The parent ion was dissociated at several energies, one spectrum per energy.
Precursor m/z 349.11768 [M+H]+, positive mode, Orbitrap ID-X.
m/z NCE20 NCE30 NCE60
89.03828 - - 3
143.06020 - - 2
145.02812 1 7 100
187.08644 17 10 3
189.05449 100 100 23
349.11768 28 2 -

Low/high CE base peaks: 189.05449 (C11H9O3+) / 145.02812 (C9H5O2+).
Which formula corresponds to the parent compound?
C20H16N2O4
State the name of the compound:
2-(2-methyl-4-oxo-3(4H)-quinazolinyl)ethyl 1-benzofuran-2-carboxylate
What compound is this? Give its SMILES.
c12ccccc1cc(C(=O)OCCn1c(C)nc3ccccc3c1=O)o2
